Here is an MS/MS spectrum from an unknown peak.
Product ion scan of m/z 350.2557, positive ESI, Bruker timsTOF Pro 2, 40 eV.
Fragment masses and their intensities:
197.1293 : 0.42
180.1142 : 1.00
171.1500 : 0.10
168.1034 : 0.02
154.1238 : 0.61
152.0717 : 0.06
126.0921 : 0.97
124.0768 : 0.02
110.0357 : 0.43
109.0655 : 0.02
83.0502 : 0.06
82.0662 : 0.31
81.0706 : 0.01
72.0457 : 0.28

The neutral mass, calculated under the [M+H]+ assumption, is 350.2557 - 1.0073 = 349.2484 Da.
Formula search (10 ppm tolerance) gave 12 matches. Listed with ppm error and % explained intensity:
C15H32FN5O3 -1.4 ppm, 100%
C18H31N5O2 +1.9 ppm, 100%
C16H36N3O3P -2.9 ppm, 77%
C15H35N5O2S -7.8 ppm, 54%
Tied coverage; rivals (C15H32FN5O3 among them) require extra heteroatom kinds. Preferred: C18H31N5O2, +1.9 ppm, RDBE 6.
Interpretation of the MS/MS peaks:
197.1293 C10H17N2O2+, loss of C8H15N3
180.1142 C9H14N3O+, loss of C9H18N2O
171.1500 C9H19N2O+, loss of C9H13N3O
154.1238 C9H16NO+, loss of C9H16N4O
152.0717 C8H10NO2+, loss of C10H22N4
126.0921 C7H12NO+, loss of C11H20N4O
110.0357 C4H4N3O+, loss of C14H28N2O
82.0662 C5H8N+, loss of C13H24N4O2
72.0457 C3H6NO+, loss of C15H26N4O
Identified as CC(C)CCn1ccc(NC(=O)N2CCC(CC(=O)N(C)C)CC2)n1 (molecular formula C18H31N5O2).
